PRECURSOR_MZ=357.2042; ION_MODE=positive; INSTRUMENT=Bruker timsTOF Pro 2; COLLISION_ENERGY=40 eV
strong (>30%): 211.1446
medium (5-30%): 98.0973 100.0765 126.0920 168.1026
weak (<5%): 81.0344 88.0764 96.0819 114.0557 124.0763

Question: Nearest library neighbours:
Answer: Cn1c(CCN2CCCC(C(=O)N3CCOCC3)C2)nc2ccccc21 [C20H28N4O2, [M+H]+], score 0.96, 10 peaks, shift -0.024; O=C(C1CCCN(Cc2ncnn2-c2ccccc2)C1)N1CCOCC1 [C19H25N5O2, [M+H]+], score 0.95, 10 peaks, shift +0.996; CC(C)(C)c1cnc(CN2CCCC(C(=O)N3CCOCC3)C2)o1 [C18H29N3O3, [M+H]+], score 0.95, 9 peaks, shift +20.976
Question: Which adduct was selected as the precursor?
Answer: [M+H]+
Question: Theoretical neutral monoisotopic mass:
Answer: 356.1961
Question: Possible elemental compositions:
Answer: C18H24N6O2 (+2.4 ppm), C17H29ClN4O2 (-2.8 ppm), C13H24F4N6O (+6.0 ppm); 48 CHNOPSFCl formulas within 10 ppm
Question: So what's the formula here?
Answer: C18H24N6O2
Question: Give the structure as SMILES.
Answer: O=C(C1CCCN(Cc2nnnn2-c2ccccc2)C1)N1CCOCC1
